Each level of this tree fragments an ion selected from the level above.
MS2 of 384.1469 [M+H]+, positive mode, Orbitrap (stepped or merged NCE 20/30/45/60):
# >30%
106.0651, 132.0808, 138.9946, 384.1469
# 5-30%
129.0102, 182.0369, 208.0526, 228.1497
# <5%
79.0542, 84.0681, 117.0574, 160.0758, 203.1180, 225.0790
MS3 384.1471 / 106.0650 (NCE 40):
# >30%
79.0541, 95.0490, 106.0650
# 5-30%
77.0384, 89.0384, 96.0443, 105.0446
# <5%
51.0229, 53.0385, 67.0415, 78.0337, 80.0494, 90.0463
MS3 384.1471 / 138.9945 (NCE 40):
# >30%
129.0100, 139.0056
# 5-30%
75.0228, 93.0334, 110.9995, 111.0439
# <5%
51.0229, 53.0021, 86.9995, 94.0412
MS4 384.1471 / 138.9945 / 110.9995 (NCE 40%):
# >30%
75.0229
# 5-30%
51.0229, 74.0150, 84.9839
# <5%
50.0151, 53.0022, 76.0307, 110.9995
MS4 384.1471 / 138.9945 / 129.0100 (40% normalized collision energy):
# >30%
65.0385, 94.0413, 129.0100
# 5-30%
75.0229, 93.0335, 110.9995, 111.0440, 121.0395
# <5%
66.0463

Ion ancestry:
C21H23ClN3O2+, minus C14H15ClN2O2 gives C7H8N+
C21H23ClN3O2+, minus C14H19N3O gives C7H4ClO+, minus CO gives C6H4Cl+
formula	C21H22ClN3O2
smiles	C1(N2CCN(C(=O)c3cccc(Cl)c3)CC2)CCc2ccccc2NC1=O
